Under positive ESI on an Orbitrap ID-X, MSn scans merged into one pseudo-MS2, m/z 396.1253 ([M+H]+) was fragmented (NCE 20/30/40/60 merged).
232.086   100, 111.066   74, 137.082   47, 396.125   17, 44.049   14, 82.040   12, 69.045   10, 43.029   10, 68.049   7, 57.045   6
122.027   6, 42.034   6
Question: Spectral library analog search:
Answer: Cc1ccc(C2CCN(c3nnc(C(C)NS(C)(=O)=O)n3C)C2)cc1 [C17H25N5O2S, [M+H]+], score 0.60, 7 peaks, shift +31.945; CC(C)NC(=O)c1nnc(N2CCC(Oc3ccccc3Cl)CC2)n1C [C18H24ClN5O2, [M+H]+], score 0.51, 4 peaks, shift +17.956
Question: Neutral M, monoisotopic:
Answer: 395.1183
Question: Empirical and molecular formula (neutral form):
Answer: C17H22ClN5O2S
Question: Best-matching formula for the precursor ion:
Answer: C17H23ClN5O2S+
Question: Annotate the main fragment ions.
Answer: 232.086 C7H14N5O2S+, 137.082 C6H9N4+, 111.066 C4H7N4+, 82.040 C3H4N3+, 44.049 C2H6N+
Question: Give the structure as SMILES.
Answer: CC(NS(C)(=O)=O)c1nnc(N2CC=C(c3cccc(Cl)c3)CC2)n1C
